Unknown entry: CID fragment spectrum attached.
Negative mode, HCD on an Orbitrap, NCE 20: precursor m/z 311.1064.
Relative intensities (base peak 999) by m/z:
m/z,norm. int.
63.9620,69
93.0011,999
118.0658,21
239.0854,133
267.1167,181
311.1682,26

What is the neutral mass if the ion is [M-H]-? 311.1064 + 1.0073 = 312.1137 Da.
The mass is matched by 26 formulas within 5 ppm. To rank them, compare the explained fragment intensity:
C8H21N6O3PS +1.1 ppm, 100%
C14H20N2O4S -2.2 ppm, 100%
C9H21ClN6O2S +0.5 ppm, 99%
C13H23F2O2PS +3.9 ppm, 76%
Equal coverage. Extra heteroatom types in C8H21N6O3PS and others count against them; C14H20N2O4S stands (-2.2 ppm, RDBE 6).
Proposed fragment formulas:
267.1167 C13H19N2O2S-, loss of carbon dioxide (CO2)
239.0854 C11H15N2O2S-, loss of C3H4O2
93.0011 C2H5O2S-, loss of C12H14N2O2
63.9620 O2S-, loss of C14H19N2O2
All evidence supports C14H20N2O4S with the connectivity C(=O)(O)C(c1ccccc1)N1CCN(S(=O)(=O)CC)CC1.
